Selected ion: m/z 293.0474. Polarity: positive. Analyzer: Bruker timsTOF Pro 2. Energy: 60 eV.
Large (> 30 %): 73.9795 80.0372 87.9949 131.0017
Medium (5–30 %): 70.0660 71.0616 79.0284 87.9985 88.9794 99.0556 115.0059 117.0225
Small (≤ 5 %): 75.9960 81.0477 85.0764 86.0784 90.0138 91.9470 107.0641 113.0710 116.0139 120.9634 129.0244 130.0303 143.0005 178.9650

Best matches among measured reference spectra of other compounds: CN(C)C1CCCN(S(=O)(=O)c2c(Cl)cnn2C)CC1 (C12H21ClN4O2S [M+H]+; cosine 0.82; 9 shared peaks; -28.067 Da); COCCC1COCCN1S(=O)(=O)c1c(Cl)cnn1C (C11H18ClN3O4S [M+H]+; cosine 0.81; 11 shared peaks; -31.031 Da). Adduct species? [M+H]+. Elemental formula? C9H13ClN4O3S. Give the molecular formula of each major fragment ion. 115.0059 C4H4ClN2+; 99.0556 C4H7N2O+; 80.0372 C4H4N2+. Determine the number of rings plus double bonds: 5. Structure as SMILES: CC1C(=O)NCCN1S(=O)(=O)c1c(Cl)cnn1C. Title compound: 4-[(4-chloro-1-methyl-1H-pyrazol-5-yl)sulfonyl]-3-methylpiperazin-2-one.
